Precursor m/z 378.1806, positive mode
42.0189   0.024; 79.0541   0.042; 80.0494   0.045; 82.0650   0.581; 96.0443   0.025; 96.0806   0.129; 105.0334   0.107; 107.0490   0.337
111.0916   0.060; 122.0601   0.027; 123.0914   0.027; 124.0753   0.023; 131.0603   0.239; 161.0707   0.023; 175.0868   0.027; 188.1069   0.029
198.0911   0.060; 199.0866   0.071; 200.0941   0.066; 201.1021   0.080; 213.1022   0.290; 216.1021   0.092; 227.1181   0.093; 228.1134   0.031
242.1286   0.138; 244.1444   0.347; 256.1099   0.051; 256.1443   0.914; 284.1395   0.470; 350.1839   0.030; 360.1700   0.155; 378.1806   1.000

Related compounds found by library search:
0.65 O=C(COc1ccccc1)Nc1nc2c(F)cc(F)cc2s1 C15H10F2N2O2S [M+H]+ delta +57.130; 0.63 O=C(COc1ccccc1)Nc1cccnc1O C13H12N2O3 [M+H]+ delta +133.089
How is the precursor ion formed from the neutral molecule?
[M+H]+
What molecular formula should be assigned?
C22H23N3O3
For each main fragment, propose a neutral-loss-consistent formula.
284.1395 C16H18N3O2+, 256.1443 C15H18N3O+, 82.0650 C5H8N+
Count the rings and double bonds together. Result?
13
Q: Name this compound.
2-PHENOXY-1-{4-[(5-PHENYL-1,3,4-OXADIAZOL-2-YL)METHYL]PIPERIDIN-1-YL}ETHAN-1-ONE
Canonical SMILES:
c1ccccc1OCC(=O)N1CCC(Cc2nnc(-c3ccccc3)o2)CC1
Instrument:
Orbitrap ID-X
Collision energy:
NCE 30%
